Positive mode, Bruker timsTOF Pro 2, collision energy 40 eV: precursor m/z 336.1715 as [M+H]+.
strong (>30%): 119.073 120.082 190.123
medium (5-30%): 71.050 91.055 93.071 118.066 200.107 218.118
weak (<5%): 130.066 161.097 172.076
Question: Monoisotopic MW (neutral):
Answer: 335.1634
Question: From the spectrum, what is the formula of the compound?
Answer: C20H21N3O2
Question: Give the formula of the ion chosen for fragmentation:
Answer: C20H22N3O2+
Question: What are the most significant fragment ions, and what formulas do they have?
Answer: 218.118 C13H16NO2+; 190.123 C12H16NO+; 120.082 C8H10N+; 119.073 C8H9N+; 71.050 C4H7O+
Question: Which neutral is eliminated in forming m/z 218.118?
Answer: C7H6N2
Question: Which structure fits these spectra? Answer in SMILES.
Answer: O=C(NCc1ccc(Cn2cnc3ccccc32)cc1)C1CCCO1
